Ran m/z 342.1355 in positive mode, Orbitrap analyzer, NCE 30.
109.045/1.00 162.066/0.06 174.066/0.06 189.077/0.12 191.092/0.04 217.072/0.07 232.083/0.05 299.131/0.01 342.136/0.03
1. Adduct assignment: [M+H]+
2. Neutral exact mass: 341.1288
3. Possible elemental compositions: C12H17ClFN9 (+0.8 ppm), C17H16FN5O2 (-1.7 ppm), C18H20N3O2P (-3.2 ppm); 28 CHNOPSFCl formulas within 5 ppm
4. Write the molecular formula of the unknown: C17H16FN5O2
5. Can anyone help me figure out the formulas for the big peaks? 217.072 C10H9N4O2+; 189.077 C9H9N4O+; 174.066 C9H8N3O+; 162.066 C8H8N3O+; 109.045 C7H6F+
6. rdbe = 12
7. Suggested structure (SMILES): O=C(NCc1ccc(F)cc1)N1CCc2nc3cc[nH]n3c(=O)c2C1
